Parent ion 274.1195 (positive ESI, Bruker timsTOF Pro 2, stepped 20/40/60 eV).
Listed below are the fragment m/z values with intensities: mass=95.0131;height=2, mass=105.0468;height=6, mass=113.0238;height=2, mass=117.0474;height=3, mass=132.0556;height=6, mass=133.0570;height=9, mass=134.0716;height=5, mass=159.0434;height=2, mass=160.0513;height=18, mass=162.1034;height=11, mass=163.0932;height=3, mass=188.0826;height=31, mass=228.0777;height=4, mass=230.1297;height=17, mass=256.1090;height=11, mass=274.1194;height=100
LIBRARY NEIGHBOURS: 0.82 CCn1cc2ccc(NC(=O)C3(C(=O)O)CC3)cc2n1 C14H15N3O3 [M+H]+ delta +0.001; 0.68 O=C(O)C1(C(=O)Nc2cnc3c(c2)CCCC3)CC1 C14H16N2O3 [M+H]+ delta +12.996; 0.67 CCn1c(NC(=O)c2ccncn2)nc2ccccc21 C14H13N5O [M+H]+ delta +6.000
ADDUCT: [M+H]+
NEUTRAL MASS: 273.1113
FORMULA: C14H15N3O3
RDBE: 9
GROUPS: carboxylic acid; amide; benzene ring; pyrazole
SMILES: CCn1ncc2ccc(NC(=O)C3(C(=O)O)CC3)cc21
NAME: 1-[(1-ethyl-1H-indazol-6-yl)carbamoyl]cyclopropane-1-carboxylic acid
